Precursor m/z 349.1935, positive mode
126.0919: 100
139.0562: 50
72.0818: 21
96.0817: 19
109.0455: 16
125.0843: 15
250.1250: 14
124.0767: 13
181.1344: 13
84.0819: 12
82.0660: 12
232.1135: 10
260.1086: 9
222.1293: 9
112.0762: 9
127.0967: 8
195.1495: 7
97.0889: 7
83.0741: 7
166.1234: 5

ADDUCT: [M+H]+
CANDIDATE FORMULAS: C17H30FO4P (-1.0 ppm), C18H30ClFO3 (-1.5 ppm), C20H29O3P (+2.3 ppm), C19H25FN2O3 (+3.7 ppm); 42 CHNOPSFCl formulas within 10 ppm
FORMULA: C19H25FN2O3
FRAGMENTS: 139.0562 C8H8FO+, 126.0919 C7H12NO+, 72.0818 C4H10N+
RDBE: 8
SMILES: Cc1ccc(F)cc1OCC(=O)N1CCC(C(=O)N2CCCC2)CC1
INSTRUMENT: Bruker timsTOF Pro 2
COLLISION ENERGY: 40 eV
CCS: 185.0
